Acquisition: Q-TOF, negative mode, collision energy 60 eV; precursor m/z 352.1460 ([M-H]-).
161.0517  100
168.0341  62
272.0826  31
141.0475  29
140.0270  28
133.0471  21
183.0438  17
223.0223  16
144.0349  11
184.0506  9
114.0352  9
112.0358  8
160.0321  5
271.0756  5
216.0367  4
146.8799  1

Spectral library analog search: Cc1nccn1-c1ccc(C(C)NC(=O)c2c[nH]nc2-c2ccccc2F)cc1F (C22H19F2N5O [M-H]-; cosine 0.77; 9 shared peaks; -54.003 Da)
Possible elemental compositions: C20H20FN3O2 (-1.9 ppm), C12H25ClFN7S (-9.0 ppm), C15H26F2NO4P (-9.8 ppm); 52 CHNOPSFCl formulas within 10 ppm
Formula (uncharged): C20H20FN3O2
Assigned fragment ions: 161.0517 C9H6FN2-, 114.0352 C8H4N-
Can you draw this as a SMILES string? O=C(NC(CCCO)c1ccccc1)c1c[nH]nc1-c1ccccc1F
